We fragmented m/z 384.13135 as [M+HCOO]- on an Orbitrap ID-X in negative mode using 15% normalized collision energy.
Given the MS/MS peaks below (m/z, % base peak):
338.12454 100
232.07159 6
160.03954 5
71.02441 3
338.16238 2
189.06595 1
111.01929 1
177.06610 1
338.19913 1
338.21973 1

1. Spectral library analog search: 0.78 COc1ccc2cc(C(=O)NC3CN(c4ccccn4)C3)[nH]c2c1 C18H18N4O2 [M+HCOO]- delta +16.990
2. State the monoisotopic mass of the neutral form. 339.1331
3. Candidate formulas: C17H17N5O3 (0.0 ppm), C10H22F4N3O3P (-1.0 ppm), C11H18N9O2P (+3.1 ppm), C16H21NO7 (+4.0 ppm), C14H23F2NO4S (+4.6 ppm); 24 CHNOPSFCl formulas within 5 ppm
4. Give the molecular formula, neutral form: C17H17N5O3
5. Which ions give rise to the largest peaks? 338.12454 C17H16N5O3-; 71.02441 C2H3N2O-
6. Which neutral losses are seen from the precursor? CH2O2 (formic acid from the adduct) to 338.12454
7. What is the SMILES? Cn1cccc1-c1noc(CNC(=O)CNC(=O)c2ccccc2)n1
